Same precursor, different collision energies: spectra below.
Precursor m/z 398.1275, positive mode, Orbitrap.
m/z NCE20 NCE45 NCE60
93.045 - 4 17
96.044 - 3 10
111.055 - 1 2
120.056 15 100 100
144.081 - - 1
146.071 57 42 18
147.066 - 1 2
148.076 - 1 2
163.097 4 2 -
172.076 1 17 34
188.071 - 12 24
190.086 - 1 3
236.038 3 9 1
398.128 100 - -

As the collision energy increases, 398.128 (C19H20N5O3S+) gives way to 120.056 (C6H6N3+) as the dominant ion.
{"adduct": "[M+H]+", "fragments": "172.076 C11H10NO+, 146.071 C8H8N3+, 120.056 C6H6N3+", "formula": "C19H19N5O3S", "smiles": "c1ccn2c(C(C)NS(=O)(=O)c3cc4c5c(c3)CC(=O)N5CCC4)nnc2c1"}
